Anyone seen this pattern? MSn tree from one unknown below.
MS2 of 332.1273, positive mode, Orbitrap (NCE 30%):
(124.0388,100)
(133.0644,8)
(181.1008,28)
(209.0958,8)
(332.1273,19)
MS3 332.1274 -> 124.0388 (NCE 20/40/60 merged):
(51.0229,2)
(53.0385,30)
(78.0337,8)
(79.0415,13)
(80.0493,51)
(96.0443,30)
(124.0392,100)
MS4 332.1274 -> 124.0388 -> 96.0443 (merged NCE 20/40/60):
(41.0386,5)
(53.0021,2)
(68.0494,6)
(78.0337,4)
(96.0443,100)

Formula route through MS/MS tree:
C21H18NO3+ -(C15H12O)-> C6H6NO2+ -(CO)-> C5H6NO+
1. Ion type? [M+H]+
2. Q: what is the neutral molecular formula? C21H17NO3
3. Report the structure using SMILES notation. c1cc(C)ccc1C(=O)C(OC(=O)c1ccncc1)c1ccccc1
